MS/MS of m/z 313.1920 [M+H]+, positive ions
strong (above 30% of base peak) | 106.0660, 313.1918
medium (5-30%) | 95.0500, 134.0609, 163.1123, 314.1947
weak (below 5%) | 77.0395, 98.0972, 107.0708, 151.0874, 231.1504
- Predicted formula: C19H24N2O2
- Annotated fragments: 163.1123 C11H15O+, 134.0609 C8H8NO+, 106.0660 C7H8N+, 98.0972 C6H12N+, 95.0500 C6H7O+
- Top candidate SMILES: Cc1ccc(C2CC(C)CCN2C(=O)CCc2ccncc2)o1
- Which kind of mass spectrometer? Bruker timsTOF Pro 2
- Energy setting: 20/40/60 eV combined
- CCS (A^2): 182.3
